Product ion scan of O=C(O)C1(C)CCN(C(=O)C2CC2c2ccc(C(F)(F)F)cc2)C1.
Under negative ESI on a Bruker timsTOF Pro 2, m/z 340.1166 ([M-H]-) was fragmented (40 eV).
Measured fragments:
strong (>30%): 145.046 165.052 185.058 296.127
medium (5-30%): 125.040 128.073 198.031 211.038 228.064 241.072 340.117
weak (<5%): 80.050 82.065 138.057 159.044 183.043 210.054 213.053 310.107
